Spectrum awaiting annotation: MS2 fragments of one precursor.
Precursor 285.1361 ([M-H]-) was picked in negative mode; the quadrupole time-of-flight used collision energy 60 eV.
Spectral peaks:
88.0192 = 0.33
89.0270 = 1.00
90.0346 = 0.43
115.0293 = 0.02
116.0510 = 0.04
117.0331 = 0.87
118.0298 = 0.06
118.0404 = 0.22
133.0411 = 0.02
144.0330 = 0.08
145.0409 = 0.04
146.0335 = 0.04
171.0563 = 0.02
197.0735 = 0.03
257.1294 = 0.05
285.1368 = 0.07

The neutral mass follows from [M-H]- as 285.1361 + 1.0073 = 286.1434 Da.
Of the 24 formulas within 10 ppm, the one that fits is C15H18N4O2 (+1.4 ppm, RDBE 9).
Working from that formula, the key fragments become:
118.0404 C6H4N3-, loss of C9H13NO2
116.0510 C8H6N-, loss of C7H11N3O2
90.0346 C6H4N-, loss of C9H13N3O2
89.0270 C6H3N-, loss of C9H14N3O2
88.0192 C6H2N-, loss of C9H15N3O2
Pieces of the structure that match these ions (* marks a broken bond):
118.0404 *c1cccc2nn[nH]c12
Record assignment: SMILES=O=C(c1cccc2nn[nH]c12)N1CCC2OCCCC2C1; formula=C15H18N4O2
